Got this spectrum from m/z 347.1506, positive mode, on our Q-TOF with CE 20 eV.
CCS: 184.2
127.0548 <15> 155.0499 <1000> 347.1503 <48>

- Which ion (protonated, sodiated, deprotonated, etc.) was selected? [M+H]+
- Formulas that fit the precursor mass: C20H18N4O2 (+1.0 ppm), C12H25ClF2N4OS (+8.0 ppm), C9H24Cl2N8O2 (+9.8 ppm); 72 CHNOPSFCl formulas within 10 ppm
- Elemental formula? C20H18N4O2
- Formula, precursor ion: C20H19N4O2+
- Structure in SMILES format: O=C(c1ccc2ccccc2c1)N1CCN(C(=O)c2cnccn2)CC1
